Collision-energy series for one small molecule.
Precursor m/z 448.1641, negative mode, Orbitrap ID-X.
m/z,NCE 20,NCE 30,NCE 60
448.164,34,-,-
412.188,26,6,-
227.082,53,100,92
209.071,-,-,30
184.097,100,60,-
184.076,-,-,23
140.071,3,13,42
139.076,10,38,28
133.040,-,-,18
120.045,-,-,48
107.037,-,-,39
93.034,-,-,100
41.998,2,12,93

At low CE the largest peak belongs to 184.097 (C9H14NO3-); by high CE, 93.034 (C6H5O-) is largest.
{"adduct": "[M+Cl]-", "fragments": "412.188 C22H26N3O5-; 227.082 C13H11N2O2-; 209.071 C13H9N2O-; 184.097 C9H14NO3-; 139.076 C8H11O2-; 133.040 C7H5N2O-; 120.045 C7H6NO-; 93.034 C6H5O-", "formula": "C22H27N3O5", "smiles": "NC(=O)c1ccccc1Oc1ccc(NC(=O)NC(CCO)C2CCOCC2)cc1"}
